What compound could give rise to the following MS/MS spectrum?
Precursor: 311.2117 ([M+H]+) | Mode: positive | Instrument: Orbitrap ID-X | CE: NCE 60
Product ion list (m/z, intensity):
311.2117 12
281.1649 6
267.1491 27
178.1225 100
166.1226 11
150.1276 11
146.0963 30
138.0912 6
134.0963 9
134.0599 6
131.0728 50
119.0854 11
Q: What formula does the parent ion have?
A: C20H27N2O+
Q: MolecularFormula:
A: C20H26N2O
Q: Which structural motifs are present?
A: phenol; aniline nitrogen; benzene ring
Q: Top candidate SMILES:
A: C(C)N(CC)c1ccc(C=Nc2c(C)cc(C)cc2C)c(O)c1
